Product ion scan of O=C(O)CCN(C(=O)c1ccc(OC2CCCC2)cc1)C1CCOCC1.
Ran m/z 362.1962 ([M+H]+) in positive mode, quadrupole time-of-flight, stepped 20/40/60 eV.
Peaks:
93.034 12
121.029 100
189.092 57
362.196 5
